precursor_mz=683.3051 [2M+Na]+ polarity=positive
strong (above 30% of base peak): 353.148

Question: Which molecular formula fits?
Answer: C18H22N2O4
Question: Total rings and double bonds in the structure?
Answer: 9
Question: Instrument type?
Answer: Bruker timsTOF Pro 2
Question: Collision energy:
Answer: 40 eV
Question: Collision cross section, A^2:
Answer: 259.9
